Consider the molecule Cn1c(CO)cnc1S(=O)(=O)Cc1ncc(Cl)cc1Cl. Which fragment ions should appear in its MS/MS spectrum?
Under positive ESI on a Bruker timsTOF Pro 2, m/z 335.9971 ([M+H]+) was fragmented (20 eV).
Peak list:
335.998 : 100 <C11H12Cl2N3O3S+>
272.036 : 90
159.972 : 50
159.023 : 40 <C5H7N2O2S+>
254.026 : 14
113.072 : 9 <C5H9N2O+>
219.055 : 4
242.025 : 4
